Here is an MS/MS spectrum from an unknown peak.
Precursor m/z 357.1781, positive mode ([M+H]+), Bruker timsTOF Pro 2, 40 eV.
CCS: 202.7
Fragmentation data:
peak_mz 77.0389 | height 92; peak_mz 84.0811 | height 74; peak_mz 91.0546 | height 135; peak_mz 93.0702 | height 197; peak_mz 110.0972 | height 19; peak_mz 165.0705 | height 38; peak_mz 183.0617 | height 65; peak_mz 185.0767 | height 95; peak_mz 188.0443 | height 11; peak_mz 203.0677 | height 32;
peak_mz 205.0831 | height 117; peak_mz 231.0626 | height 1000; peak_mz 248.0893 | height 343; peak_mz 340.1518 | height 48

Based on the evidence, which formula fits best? C21H22F2N2O. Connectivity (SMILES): Cc1cc(F)ccc1-c1ccc(C(=O)NC2CC3CCC(C2)N3)cc1F.
